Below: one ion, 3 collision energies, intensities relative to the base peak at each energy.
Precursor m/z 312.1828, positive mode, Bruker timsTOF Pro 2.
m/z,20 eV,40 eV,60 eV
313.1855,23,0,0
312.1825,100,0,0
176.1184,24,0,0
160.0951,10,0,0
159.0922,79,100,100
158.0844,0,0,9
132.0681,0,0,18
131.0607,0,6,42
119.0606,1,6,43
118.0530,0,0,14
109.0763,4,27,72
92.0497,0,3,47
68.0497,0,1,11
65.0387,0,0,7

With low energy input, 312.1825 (C17H22N5O+) is the prominent product ion; with high energy input, 159.0922 (C10H11N2+) is.
Q: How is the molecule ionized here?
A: [M+H]+
Q: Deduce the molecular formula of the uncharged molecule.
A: C17H21N5O
Q: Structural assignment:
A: CCC(NC(=O)Cc1c(C)n[nH]c1C)c1nc2ccccc2[nH]1
